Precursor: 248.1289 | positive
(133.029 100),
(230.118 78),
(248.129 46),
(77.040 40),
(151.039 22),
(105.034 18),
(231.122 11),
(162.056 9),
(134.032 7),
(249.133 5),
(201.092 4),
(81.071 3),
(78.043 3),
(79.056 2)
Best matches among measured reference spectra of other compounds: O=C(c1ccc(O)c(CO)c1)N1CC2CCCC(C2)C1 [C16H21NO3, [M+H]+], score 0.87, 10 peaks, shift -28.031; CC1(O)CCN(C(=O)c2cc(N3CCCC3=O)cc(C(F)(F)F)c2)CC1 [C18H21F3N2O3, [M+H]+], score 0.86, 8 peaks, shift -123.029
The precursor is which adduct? [M+H]+
Formula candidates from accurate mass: C11H18FNO4 (-1.5 ppm), C14H17NO3 (+3.2 ppm), C9H18ClN5O (+6.6 ppm), C8H18N5O2P (+7.3 ppm); 9 CHNOPSFCl formulas within 10 ppm
Formula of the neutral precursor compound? C14H17NO3
Fragment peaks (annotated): 230.118 C14H16NO2+; 201.092 C13H13O2+; 162.056 C9H8NO2+; 151.039 C8H7O3+; 133.029 C8H5O2+; 105.034 C7H5O+; 77.040 C6H5+
Substructures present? amide, phenol, alcohol, benzene ring
Best-matching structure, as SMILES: c1c(C(=O)N2CCC(=C)CC2)ccc(O)c1CO
Which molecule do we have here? 2-(hydroxymethyl)-4-(4-methylidenepiperidine-1-carbonyl)phenol
Instrument: Bruker timsTOF Pro 2
Collision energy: 20/40/60 eV combined
